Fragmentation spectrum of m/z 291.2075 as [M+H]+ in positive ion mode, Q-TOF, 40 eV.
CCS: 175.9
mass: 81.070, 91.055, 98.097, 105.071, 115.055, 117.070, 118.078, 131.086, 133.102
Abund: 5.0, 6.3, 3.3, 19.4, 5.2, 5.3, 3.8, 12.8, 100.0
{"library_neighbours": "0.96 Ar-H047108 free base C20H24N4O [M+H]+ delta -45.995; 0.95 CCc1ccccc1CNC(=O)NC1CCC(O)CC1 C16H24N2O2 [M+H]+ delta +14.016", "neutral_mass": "290.1994", "formula": "C17H26N2O2", "fragments": "133.102 C10H13+; 131.086 C10H11+; 105.071 C8H9+", "smiles": "Cc1cc(C)cc(C(C)NC(=O)NC2CCC(O)CC2)c1"}
